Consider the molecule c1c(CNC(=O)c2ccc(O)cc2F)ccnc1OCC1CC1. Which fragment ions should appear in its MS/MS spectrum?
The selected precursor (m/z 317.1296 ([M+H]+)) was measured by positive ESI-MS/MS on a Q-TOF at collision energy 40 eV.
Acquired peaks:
++ 5-30%: 80.050 [C5H6N+] 108.045 125.072 263.083 [C13H12FN2O3+]. +++ 30-100%: 139.020 [C7H4FO2+].
CCS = 176.8
